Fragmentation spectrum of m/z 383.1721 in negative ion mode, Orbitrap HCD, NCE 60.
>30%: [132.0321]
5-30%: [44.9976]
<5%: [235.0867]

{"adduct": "[M+HCOO]-", "formula": "C19H22N4O2", "groups": "tertiary amine; urea; benzene ring", "smiles": "CN(C)Cc1noc2ccc(NC(=O)NCCc3ccccc3)cc12"}
